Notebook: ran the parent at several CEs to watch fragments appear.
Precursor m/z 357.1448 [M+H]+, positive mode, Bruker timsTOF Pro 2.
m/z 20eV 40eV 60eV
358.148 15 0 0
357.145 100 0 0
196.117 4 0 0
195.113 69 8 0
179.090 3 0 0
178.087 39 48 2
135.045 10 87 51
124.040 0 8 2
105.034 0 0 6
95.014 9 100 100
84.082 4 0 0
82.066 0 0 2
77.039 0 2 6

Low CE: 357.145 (C19H21N2O5+) most intense. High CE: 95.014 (C5H3O2+) most intense.
Q: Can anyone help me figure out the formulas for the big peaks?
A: 195.113 C10H15N2O2+, 178.087 C10H12NO2+, 135.045 C8H7O2+, 95.014 C5H3O2+
Q: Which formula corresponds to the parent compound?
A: C19H20N2O5
Q: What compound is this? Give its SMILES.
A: O=C(Cc1ccc2c(c1)OCO2)NC1CCN(C(=O)c2ccoc2)CC1
Q: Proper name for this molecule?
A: 2-(1,3-dioxaindan-5-yl)-N-[1-(furan-3-carbonyl)piperidin-4-yl]acetamide
